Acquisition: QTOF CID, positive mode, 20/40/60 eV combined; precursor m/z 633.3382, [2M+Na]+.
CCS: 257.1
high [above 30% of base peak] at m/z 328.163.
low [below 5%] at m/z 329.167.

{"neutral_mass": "305.1739", "formula": "C16H23N3O3", "rdbe": "7"}
